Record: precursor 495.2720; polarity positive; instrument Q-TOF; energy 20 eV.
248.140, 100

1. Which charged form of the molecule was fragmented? [2M+H]+
2. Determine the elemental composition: C13H17N3O2
3. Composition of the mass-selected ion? C26H35N6O4+
